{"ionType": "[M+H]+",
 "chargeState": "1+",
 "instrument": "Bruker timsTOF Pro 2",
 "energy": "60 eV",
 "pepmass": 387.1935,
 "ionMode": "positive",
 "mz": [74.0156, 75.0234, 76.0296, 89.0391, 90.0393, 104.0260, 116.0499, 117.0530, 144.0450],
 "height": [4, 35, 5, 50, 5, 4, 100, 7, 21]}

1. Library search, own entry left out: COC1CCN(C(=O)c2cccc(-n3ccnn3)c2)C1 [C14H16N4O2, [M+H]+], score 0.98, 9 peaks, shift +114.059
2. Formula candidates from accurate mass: C17H33F2O3PS (+1.6 ppm), C22H22N6O (+1.8 ppm), C17H28FN4O3P (-5.4 ppm), C13H30N4O7S (+7.0 ppm), C16H27ClN6O3 (+7.5 ppm); 82 CHNOPSFCl formulas within 10 ppm
3. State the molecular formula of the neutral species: C22H22N6O
4. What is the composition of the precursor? C22H23N6O+
5. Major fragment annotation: 116.0499 C8H6N+; 89.0391 C7H5+; 75.0234 C6H3+
6. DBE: 15
7. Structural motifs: amide, tertiary amine, nitrile, benzene ring
8. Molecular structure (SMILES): N#Cc1ccc(CN2CCCN(C(=O)c3cccc(-n4ccnn4)c3)CC2)cc1
